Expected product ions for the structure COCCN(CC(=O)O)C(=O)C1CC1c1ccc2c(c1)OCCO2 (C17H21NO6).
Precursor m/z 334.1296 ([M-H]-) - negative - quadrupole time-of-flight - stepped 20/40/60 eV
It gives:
129.070 3 C10H9-
145.030 8 C9H5O2-
146.038 8 C9H6O2-
173.023 8 C10H5O3-
173.060 10 C11H9O2-
175.040 6 C10H7O3-
186.094 7 C12H12NO-
201.056 6 C12H9O3-
201.093 5 C13H13O2-
202.087 3 C12H12NO2-
230.082 35 C13H12NO3-
232.098 8 C13H14NO3-
258.114 10 C15H16NO3-
262.108 5 C14H16NO4-
290.142 9 C16H20NO4-
334.130 100 C17H20NO6-
Ion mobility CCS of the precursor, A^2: 192.1
